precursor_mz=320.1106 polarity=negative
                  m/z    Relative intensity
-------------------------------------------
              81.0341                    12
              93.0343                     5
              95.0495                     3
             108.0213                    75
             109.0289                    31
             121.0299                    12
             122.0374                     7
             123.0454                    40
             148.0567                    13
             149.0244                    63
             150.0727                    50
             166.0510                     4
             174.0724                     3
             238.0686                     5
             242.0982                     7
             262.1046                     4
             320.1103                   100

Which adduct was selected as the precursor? [M-H]-
What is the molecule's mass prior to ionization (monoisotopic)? 321.1176
State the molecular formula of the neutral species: C17H17F2NO3
Molecular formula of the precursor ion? C17H16F2NO3-
How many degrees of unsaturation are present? 9
Present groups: amide, phenol, benzene ring, aryl fluoride
What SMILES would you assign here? c1ccc(OCC(=O)NCC(C)c2ccc(F)cc2F)c(O)c1
MS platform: Bruker timsTOF Pro 2
Which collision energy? 20/40/60 eV combined
Collision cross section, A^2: 169.1
